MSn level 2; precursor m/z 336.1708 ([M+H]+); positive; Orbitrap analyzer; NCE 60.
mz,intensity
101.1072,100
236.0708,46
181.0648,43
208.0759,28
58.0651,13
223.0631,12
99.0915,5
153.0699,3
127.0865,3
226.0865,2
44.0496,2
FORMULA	C20H21N3O2
SMILES	CN1CCN(C(=O)c2cc3cc(Oc4ccccc4)ccc3[nH]2)CC1
NAME	(4-methylpiperazin-1-yl)(5-phenoxy-1H-indol-2-yl)methanone
